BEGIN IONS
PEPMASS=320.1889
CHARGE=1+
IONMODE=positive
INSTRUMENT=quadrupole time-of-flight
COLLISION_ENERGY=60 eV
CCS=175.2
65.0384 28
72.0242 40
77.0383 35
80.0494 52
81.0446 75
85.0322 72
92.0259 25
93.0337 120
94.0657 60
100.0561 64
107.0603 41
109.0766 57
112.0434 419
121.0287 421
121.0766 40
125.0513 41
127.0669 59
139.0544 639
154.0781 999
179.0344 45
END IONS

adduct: [M+H]+
formula: C16H22FN5O
smiles: CCc1ncnc(NCC2CCOC2c2cnn(CC)c2)c1F
